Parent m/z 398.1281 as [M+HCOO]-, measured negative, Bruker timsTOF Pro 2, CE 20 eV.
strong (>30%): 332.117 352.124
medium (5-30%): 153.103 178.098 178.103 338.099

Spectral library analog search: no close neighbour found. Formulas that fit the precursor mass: C17H21ClFN3O2 (-2.1 ppm), C15H20ClF4N3 (+4.8 ppm), C9H19F4N5O5 (-6.6 ppm), C13H24F5NS2 (+8.1 ppm); 68 CHNOPSFCl formulas within 10 ppm. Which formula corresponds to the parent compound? C17H21ClFN3O2. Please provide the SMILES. CC(NC(=O)N1CC(NC(=O)C2CCC2)C1)c1c(F)cccc1Cl.
